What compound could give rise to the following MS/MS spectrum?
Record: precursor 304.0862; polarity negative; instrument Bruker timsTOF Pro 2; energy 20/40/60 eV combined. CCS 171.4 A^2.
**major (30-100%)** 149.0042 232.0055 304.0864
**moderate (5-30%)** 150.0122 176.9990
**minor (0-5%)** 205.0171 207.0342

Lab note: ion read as [M-H]-, so M = 304.0862 + 1.0073 = 305.0935 Da.
Against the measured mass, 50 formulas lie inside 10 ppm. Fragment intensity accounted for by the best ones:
C10H13F2N5O4 -0.3 ppm, 97%
C15H16ClN3O2 +1.2 ppm, 100%
C10H17Cl2N7 +4.0 ppm, 97%
Chosen: C15H16ClN3O2. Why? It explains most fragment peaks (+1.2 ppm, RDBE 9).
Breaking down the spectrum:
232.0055 C11H5ClN2O2-, loss of C4H10N
207.0342 C10H8ClN2O-, loss of C5H7NO
205.0171 C10H6ClN2O-, loss of C5H9NO
176.9990 C9H4ClNO-, loss of C6H11N2O
150.0122 C8H5ClN-, loss of C7H10N2O2
149.0042 C8H4ClN-, loss of C7H11N2O2
Explained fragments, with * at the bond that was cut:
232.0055 *C(=O)CN(*)C(=O)c1cc2cc(Cl)ccc2[nH]1
176.9990 *C(=O)c1cc2cc(Cl)ccc2[nH]1
150.0122 *c1cc2cc(Cl)ccc2[nH]1
149.0042 *c1cc2cc(Cl)ccc2[nH]1
Note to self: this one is CN1CCCN(C(=O)c2cc3cc(Cl)ccc3[nH]2)CC1=O, C15H16ClN3O2.
